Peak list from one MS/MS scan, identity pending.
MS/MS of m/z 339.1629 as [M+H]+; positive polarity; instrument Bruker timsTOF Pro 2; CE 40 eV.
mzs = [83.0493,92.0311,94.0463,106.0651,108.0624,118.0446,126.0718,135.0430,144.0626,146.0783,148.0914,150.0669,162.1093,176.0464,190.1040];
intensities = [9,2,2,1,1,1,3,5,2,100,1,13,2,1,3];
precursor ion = C16H21F2N4O2+
formula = C16H20F2N4O2
groups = methoxy, tertiary amine, pyridine, piperidine
smiles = COc1ncccc1-c1noc(CC2CCN(CC(F)F)CC2)n1
